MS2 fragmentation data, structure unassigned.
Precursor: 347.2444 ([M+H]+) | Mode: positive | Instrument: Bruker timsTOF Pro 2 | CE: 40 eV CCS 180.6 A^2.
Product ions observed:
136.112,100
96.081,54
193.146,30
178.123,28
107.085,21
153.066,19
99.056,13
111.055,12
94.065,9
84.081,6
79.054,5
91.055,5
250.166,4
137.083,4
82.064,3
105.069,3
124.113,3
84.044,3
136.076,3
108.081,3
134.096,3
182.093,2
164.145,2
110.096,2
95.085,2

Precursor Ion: C19H31N4O2+
Fragments: 178.123 C11H16NO+, 153.066 C7H9N2O2+, 136.112 C9H14N+, 107.085 C8H11+, 96.081 C6H10N+
Formula: C19H30N4O2
Rdbe: 7
Smiles: N(C)(CC1CC12CCN(CCC(=O)Nc1cc(C)on1)CC2)C1CC1
